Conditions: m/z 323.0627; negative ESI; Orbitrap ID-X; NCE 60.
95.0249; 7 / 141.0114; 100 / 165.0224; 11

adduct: [M-H]-
neutral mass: 324.0699
formula: C15H17ClN2O2S
smiles: Cc1cc(Cl)ccc1OC(C)C(=O)Nc1nc(C)c(C)s1
